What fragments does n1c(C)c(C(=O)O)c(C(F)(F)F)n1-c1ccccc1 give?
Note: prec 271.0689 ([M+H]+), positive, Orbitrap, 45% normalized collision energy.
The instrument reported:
{"ms2": [[77.0385, 182], [95.0491, 1000], [105.0447, 196], [117.0572, 180], [155.0252, 233], [155.0613, 115], [160.0560, 173], [166.0467, 322], [167.0420, 163], [177.0274, 153], [187.0481, 202], [187.0672, 732], [207.0734, 436], [227.0797, 188], [231.0575, 330], [271.0696, 289]]}
